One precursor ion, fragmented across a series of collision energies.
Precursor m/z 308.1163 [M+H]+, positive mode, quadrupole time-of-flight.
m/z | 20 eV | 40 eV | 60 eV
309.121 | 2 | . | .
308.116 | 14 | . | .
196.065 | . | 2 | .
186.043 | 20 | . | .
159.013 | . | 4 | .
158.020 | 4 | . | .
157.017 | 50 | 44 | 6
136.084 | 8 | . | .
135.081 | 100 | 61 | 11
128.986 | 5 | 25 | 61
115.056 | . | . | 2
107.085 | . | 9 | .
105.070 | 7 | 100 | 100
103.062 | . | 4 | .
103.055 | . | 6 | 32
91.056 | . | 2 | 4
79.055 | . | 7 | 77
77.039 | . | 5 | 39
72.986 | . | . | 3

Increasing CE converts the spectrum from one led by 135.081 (C9H11O+) to one led by 105.070 (C8H9+).
{"formula": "C15H18ClN3O2", "smiles": "CCn1ncc(Cl)c1C(=O)NCc1cccc(OC)c1C"}
